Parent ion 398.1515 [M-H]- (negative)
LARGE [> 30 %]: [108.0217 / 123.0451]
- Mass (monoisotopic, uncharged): 399.1583
- Possible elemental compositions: C24H21N3O3 (+1.2 ppm), C23H26ClNO3 (-3.4 ppm), C15H28Cl2FN5O2 (-4.1 ppm), C14H22ClF4N7 (+6.6 ppm); 112 CHNOPSFCl formulas within 10 ppm
- Proposed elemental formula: C24H21N3O3
- Give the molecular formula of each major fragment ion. 123.0451 C7H7O2-
- Functional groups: amide, methoxy, benzene ring, pyridine
- Identify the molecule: N-[2-(2-methoxyphenoxy)ethyl]-2-(pyridin-3-yl)quinoline-4-carboxamide
- Molecular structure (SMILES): COc1ccccc1OCCNC(=O)c1cc(-c2cccnc2)nc2ccccc12
- Instrument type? Bruker timsTOF Pro 2
- Collision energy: 40 eV
- Collision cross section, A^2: 204.6
